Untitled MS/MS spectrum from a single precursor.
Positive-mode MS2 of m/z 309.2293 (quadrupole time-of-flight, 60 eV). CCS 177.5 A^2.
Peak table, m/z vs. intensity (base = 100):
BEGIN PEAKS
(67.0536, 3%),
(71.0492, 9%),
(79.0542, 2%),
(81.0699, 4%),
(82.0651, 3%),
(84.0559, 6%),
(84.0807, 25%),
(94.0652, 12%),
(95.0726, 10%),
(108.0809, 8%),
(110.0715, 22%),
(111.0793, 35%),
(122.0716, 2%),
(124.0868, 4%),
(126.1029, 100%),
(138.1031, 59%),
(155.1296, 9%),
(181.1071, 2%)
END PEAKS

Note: [M+H]+ assumed; M = 309.2293 - 1.0073 = 308.2220 Da.
The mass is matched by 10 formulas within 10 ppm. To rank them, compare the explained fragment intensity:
C16H28N4O2 +2.6 ppm, 100%
C14H33N2O3P -2.8 ppm, 78%
C9H28N10S +0.4 ppm, 65%
C11H26F2N8 -9.2 ppm, 65%
Since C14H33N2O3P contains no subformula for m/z 181.1071, and C16H28N4O2 yields C8H13N4O+, the latter is preferred.
C16H28N4O2 was retained as the molecular formula: +2.6 ppm, RDBE 5, best fragment agreement.
Interpreting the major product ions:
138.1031 C7H12N3+, loss of C9H17NO2
126.1029 C6H12N3+, loss of C10H17NO2
111.0793 C7H11O+, loss of C9H18N4O
110.0715 C5H8N3+, loss of C11H21NO2
95.0726 C6H9N+, loss of C10H20N3O2
94.0652 C6H8N+, loss of C10H21N3O2
84.0807 C5H10N+, loss of C11H19N3O2
These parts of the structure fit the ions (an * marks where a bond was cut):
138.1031 *Cc1nnc(C(C)C)n1C
126.1029 *c1nnc(C(C)C)n1C
Solution: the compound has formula C16H28N4O2 and SMILES C(C)(C)C1OCCCC1C(=O)NCc1nnc(C(C)C)n1C.
